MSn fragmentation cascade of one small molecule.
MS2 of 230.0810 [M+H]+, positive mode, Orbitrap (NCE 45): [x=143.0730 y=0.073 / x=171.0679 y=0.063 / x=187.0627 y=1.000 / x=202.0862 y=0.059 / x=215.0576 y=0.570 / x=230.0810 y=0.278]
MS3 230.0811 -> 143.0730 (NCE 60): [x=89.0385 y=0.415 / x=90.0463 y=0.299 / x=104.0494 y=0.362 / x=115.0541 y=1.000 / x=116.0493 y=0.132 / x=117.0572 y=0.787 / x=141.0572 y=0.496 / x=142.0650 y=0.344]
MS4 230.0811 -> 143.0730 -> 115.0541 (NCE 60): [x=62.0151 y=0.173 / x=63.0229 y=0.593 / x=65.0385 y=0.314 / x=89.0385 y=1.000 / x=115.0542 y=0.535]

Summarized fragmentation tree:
C13H12NO3+ -(C3H3O3)-> C10H9N+ -(CH2N)-> C9H7+
Question: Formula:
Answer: C13H11NO3
Question: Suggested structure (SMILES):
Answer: COc1ccc(-c2cncc(C(=O)O)c2)cc1
